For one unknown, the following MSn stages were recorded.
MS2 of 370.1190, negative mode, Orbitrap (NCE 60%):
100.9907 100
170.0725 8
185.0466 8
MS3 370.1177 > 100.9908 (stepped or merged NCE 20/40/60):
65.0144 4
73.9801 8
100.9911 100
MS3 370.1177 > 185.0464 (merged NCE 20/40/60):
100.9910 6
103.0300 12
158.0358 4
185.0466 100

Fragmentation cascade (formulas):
C17H17ClN7O- -(C14H15N5O)-> C3H2ClN2-
C17H17ClN7O- -(C8H12ClN3)-> C9H5N4O-
Adduct: [M-H]-
Formula: C17H18ClN7O
Class: Carboxylic acid derivatives
Smiles: c1(-c2[nH]ncc2NC(=O)c2nn(C3CCNCC3)cc2Cl)ccccn1
